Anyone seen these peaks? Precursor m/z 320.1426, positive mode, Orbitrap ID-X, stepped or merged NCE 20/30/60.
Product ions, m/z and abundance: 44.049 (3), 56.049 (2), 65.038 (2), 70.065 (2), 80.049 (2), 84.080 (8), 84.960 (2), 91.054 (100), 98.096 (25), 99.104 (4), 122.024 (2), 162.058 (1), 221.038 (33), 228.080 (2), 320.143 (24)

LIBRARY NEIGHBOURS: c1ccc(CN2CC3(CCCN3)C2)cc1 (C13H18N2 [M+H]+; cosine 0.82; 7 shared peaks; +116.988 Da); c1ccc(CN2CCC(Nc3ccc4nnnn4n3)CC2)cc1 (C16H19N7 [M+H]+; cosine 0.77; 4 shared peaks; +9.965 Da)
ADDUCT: [M+H]+
NEUTRAL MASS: 319.1354
CANDIDATE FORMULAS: C16H21N3O2S (-0.4 ppm), C14H15F2N7 (-1.2 ppm), C11H24F2NO5P (-2.2 ppm), C11H22ClN7S (+2.3 ppm), C9H18FN9OS (+4.4 ppm); 23 CHNOPSFCl formulas within 5 ppm
FORMULA: C16H21N3O2S
SMILES: C1CC(C)CN(S(=O)(=O)c2cnn(Cc3ccccc3)c2)C1
NAME: 1-[(1-benzyl-1H-pyrazol-4-yl)sulfonyl]-3-methylpiperidine
